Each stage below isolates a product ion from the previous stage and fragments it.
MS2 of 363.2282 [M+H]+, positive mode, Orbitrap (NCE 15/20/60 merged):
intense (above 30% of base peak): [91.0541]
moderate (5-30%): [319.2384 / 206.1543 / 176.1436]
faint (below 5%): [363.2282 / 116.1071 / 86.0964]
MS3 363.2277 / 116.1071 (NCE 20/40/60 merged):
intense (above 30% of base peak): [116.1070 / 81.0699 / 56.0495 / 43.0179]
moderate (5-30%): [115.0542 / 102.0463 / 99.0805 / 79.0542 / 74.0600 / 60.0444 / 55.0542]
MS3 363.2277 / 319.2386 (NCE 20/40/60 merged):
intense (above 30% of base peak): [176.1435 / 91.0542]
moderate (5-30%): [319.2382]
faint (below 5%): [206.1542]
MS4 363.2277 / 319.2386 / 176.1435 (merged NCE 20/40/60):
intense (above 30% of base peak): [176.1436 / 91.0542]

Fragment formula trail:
C20H31N2O4+, minus C14H17NO3 gives C6H14NO+
C20H31N2O4+, minus CO2 gives C19H31N2O2+, minus C7H13NO2 gives C12H18N+
Formula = C20H30N2O4
Smiles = CCC(C)C(NC(=O)OCc1ccccc1)C(=O)NC(C=O)CC(C)C
Name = Z-Ile-Leu-aldehyde
